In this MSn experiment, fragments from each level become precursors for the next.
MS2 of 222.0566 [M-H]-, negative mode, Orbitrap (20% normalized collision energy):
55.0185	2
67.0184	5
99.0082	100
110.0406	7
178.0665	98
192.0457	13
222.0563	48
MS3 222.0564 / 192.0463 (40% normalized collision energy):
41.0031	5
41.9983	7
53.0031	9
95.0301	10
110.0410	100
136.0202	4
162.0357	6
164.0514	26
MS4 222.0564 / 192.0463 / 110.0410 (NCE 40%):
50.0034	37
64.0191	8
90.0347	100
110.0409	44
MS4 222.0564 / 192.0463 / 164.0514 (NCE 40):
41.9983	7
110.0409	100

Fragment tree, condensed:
C11H9FNO3-, minus CH2O gives C10H7FNO2-, minus C4H2O2 gives C6H5FN-
C11H9FNO3-, minus CH2O gives C10H7FNO2-, minus CO gives C9H7FNO-
{"formula": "C11H10FNO3", "smiles": "O=C(O)C1CC(=O)N(c2cccc(F)c2)C1"}
